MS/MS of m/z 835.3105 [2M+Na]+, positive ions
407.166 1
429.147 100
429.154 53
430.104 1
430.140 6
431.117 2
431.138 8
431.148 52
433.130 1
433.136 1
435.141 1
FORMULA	C20H27ClN4OS
RDBE	9
INSTRUMENT	Bruker timsTOF Pro 2
COLLISION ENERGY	20 eV
CCS	283.7
